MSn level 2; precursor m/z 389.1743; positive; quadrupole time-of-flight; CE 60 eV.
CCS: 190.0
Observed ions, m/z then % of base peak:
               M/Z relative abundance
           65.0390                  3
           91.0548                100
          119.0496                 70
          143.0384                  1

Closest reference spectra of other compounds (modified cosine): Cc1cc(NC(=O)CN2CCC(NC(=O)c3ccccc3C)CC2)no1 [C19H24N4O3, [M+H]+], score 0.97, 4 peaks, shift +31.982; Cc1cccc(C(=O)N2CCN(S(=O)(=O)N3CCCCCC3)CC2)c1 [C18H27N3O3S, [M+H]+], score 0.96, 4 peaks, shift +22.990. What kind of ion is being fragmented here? [M+H]+. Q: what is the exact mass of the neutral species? 388.1666. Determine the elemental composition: C20H25ClN4O2. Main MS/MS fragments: 119.0496 C8H7O+, 91.0548 C7H7+. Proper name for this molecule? 2-(4-chloro-3,5-dimethyl-1H-pyrazol-1-yl)-N-[1-(4-methylbenzoyl)piperidin-4-yl]acetamide. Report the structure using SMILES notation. Cc1ccc(C(=O)N2CCC(NC(=O)Cn3nc(C)c(Cl)c3C)CC2)cc1.
